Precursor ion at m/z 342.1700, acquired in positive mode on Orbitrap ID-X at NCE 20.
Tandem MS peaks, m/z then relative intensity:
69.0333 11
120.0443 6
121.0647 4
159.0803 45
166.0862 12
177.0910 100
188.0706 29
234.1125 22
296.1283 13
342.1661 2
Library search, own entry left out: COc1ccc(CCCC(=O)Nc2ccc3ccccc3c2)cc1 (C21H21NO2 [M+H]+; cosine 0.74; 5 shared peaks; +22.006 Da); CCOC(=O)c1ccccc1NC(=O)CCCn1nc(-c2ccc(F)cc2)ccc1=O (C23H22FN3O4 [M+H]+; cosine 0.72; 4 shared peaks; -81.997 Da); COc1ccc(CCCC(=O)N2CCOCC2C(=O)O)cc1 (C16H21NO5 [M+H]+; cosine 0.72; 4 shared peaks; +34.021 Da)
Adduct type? [M+H]+
Formula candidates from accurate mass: C20H23NO4 (0.0 ppm), C10H21F2N7O4 (+1.2 ppm), C15H32ClNOS2 (+3.9 ppm), C21H24FNS (+4.0 ppm), C13H20FN7O3 (+4.6 ppm); 20 CHNOPSFCl formulas within 5 ppm
Q: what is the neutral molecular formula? C20H23NO4
double_bond_equivalents: 10
Identify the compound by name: ethyl 2-{[4-(2-methylphenoxy)butanoyl]amino}benzoate
In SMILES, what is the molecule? CCOC(=O)c1ccccc1NC(=O)CCCOc1ccccc1C
